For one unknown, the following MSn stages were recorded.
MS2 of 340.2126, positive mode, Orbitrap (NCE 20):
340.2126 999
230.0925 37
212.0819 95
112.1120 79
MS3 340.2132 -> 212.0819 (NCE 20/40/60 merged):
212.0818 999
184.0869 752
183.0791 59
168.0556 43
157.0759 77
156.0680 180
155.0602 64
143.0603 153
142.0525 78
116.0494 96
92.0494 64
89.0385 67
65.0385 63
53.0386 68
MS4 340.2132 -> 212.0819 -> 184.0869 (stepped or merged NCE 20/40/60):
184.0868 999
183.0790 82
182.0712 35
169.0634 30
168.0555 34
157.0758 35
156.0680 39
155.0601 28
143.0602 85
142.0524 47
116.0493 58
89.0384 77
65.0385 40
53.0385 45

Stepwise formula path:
C19H26N5O+ -(C7H16N2)-> C12H10N3O+ -(CO)-> C11H10N3+
1. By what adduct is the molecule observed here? [M+H]+
2. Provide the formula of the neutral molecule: C19H25N5O
3. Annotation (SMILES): Cc1ccc(Nc2cccc(C(=O)NCC3(C)CCNCC3)c2)nn1
